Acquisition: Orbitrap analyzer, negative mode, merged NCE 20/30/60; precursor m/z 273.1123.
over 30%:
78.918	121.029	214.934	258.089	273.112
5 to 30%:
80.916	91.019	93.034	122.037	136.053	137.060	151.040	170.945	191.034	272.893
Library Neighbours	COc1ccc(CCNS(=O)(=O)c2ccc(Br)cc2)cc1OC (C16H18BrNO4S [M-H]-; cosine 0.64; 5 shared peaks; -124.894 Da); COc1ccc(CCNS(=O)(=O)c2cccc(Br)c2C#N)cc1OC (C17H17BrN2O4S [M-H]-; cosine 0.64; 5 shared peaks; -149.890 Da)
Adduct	[M-H]-
Candidate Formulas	C10H19N4O3P (+0.4 ppm), C17H19FS (+1.6 ppm), C9H15FN6O3 (+2.2 ppm), C16H18O4 (-3.4 ppm), C7H20FN4O4P (-3.8 ppm); 11 CHNOPSFCl formulas within 5 ppm
Formula	C16H18O4
Fragments	258.089 C15H14O4-, 137.060 C8H9O2-, 136.053 C8H8O2-, 122.037 C7H6O2-, 121.029 C7H5O2-, 93.034 C6H5O-, 91.019 C6H3O-
Neutral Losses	CH3 (a methyl radical) to 258.089
Class	Stilbenes
Np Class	Shikimates and Phenylpropanoids; Stilbenoids
Name	Gigantol
Smiles	COc1cc(O)cc(CCc2ccc(OC)c(O)c2)c1
Main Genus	Dendrobium
